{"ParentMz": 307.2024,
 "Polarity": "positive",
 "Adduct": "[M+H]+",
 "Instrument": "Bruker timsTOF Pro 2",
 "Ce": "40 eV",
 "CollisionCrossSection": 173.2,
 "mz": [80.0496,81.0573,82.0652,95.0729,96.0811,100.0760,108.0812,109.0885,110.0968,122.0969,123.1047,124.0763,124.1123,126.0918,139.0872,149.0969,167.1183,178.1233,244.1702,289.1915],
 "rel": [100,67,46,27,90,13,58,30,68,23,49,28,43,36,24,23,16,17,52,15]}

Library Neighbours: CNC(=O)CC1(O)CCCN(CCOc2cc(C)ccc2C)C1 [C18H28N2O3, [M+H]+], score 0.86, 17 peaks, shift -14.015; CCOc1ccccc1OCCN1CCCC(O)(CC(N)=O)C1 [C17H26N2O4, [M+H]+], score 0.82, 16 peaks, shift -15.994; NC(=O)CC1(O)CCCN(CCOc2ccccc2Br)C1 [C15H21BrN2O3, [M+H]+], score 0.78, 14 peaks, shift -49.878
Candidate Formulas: C14H27FN2O4 (-1.2 ppm), C17H26N2O3 (+2.6 ppm), C16H31ClO3 (-3.4 ppm), C12H27ClN6O (+5.3 ppm), C17H29ClF2 (+8.3 ppm); 14 CHNOPSFCl formulas within 10 ppm
Formula: C17H26N2O3
Precursor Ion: C17H27N2O3+
Fragments: 110.0968 C7H12N+, 96.0811 C6H10N+, 80.0496 C5H6N+
Smiles: Cc1cccc(C)c1OCCN1CCCC(O)(CC(N)=O)C1
